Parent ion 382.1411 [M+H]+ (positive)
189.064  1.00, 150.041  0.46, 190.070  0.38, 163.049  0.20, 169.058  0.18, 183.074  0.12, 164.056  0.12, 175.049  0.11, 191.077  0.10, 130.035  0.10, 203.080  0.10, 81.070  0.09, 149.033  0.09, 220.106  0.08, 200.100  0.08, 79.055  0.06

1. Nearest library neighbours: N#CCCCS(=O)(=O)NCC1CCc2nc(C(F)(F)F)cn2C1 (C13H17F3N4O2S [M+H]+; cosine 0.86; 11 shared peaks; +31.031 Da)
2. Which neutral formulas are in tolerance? C15H22F3N3O3S (+1.1 ppm), C12H27Cl2F2N5S (+1.6 ppm), C13H22ClF2N7S (+6.4 ppm); 111 CHNOPSFCl formulas within 10 ppm
3. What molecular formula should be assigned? C15H22F3N3O3S
4. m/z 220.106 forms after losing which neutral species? C6H10O3S
5. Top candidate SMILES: O=S(=O)(CC1CCCCO1)NCC1CCc2nc(C(F)(F)F)cn2C1
6. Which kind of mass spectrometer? Bruker timsTOF Pro 2
7. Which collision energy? 60 eV
8. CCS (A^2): 181.0
